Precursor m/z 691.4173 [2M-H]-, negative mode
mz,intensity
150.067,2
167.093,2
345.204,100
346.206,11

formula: C17H26N6O2
fragments: 345.204 C17H25N6O2-
rdbe: 8
smiles: CCC(CC)n1ncc(C(=O)N2CCC(c3nc(=O)[nH][nH]3)CC2)c1C
name: 5-{1-[5-methyl-1-(pentan-3-yl)-1H-pyrazole-4-carbonyl]piperidin-4-yl}-2,3-dihydro-1H-1,2,4-triazol-3-one
instrument: Bruker timsTOF Pro 2
collision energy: 60 eV
ccs: 270.9
